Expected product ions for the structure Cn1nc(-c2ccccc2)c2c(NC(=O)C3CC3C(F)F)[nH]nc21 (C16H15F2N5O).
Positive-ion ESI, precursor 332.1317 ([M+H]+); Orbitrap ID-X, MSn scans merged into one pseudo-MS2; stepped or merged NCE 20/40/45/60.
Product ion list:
over 30%: m/z 170.0713 197.0821 [C11H9N4+] 332.1319 [C16H16F2N5O+]
5 to 30%: m/z 67.0290 104.0494 116.0495 184.0871 224.0932 [C12H10N5+]
